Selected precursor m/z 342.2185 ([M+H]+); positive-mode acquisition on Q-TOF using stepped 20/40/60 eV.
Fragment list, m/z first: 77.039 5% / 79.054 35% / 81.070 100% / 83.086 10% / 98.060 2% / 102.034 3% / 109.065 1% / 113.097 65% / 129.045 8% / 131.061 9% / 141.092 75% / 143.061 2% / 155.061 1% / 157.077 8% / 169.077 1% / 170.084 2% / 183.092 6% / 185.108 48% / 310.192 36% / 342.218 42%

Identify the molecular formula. C20H27N3O2. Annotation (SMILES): COCCC1(C(=O)NC2CCN(c3ccc(C#N)cc3)CC2)CCC1. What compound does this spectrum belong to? N-[1-(4-cyanophenyl)piperidin-4-yl]-1-(2-methoxyethyl)cyclobutane-1-carboxamide.
